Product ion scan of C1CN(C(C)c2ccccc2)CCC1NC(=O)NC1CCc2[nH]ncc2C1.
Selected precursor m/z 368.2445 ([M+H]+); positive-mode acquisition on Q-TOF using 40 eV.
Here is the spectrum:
      Mass       Int.
   77.0389          3
   79.0543          5
   84.0809         30
  101.1076         18
  103.0548          4
  105.0701        100
  121.0765          6
  127.0870         18
  138.1031         10
